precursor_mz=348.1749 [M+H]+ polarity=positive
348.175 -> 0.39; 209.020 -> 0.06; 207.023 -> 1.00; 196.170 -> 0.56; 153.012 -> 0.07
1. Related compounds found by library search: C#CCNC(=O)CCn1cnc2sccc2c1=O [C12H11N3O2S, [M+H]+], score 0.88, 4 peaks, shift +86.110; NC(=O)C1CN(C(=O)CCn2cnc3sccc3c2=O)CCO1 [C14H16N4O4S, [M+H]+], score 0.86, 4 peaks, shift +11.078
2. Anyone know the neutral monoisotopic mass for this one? 347.1667
3. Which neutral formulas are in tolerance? C9H26ClN7O5 (-2.2 ppm), C18H25N3O2S (+2.5 ppm), C11H28ClFN5O2P (+6.6 ppm); 50 CHNOPSFCl formulas within 10 ppm
4. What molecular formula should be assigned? C18H25N3O2S
5. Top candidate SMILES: O=C(CCn1cnc2sccc2c1=O)NCC1CCCCCCC1
6. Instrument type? Bruker timsTOF Pro 2
7. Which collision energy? 20 eV
8. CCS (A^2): 191.4
